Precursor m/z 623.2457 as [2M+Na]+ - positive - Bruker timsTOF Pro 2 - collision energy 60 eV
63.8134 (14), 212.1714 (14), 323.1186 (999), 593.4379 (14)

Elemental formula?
C14H18F2N2O3
